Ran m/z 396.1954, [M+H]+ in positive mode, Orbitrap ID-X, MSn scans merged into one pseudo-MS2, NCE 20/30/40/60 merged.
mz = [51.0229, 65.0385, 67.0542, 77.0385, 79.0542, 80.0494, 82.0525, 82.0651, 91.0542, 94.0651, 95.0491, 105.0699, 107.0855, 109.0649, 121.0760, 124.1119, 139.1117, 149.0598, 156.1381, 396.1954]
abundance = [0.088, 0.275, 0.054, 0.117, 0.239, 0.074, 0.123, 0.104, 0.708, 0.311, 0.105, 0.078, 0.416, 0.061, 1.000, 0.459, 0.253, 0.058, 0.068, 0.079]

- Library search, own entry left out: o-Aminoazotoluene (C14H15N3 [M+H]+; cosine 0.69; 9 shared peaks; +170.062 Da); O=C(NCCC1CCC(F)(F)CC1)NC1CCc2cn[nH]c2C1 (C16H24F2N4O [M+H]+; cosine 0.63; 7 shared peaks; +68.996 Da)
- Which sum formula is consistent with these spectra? C19H29N3O4S
- Key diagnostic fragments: 77.0385 = phenyl
- Assigned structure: C1(OC)C(C)C(NC(=O)Nc2ccc(NS(=O)(=O)CC)c(C)c2)C12CCC2
